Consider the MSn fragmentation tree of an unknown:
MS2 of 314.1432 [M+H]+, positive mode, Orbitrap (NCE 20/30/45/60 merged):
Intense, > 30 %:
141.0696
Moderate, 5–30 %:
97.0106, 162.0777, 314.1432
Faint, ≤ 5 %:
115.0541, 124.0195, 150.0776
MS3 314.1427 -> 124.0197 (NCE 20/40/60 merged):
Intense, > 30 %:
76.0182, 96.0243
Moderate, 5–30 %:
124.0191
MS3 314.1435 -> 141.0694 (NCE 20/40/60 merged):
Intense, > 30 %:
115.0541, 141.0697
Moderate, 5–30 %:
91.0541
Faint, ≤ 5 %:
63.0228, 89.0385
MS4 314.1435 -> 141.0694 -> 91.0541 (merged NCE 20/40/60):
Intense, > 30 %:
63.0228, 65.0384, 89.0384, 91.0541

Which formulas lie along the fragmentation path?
C16H20N5S+ -(C5H11N5S)-> C11H9+ -(C4H2)-> C7H7+
Q: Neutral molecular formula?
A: C16H19N5S
Q: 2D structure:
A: Cn1nnnc1SCCCNCc1cccc2ccccc12
